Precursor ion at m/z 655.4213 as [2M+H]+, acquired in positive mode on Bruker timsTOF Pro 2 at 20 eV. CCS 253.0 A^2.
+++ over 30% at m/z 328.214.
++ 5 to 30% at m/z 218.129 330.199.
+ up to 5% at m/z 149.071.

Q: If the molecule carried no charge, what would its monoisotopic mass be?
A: 327.2059
Q: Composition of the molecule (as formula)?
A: C18H25N5O
Q: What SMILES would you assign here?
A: Cc1nn(C)c(C)c1C1CCCN1C(=O)c1ccc(N(C)C)nc1
